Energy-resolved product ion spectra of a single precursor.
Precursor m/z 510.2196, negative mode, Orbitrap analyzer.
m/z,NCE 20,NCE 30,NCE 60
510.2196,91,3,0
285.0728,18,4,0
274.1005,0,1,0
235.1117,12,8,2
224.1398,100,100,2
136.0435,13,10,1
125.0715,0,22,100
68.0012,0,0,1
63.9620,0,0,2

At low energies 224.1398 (C11H18N3O2-) dominates the spectrum; 125.0715 (C6H9N2O-) does so at high energies.
Adduct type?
[M-H]-
Composition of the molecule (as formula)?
C23H37N5O4S2
What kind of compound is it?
Benzene and substituted derivatives
Known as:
Litronesib
Enter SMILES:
CCNCCS(=O)(=O)NCC1(c2ccccc2)SC(NC(=O)C(C)(C)C)=NN1C(=O)C(C)(C)C
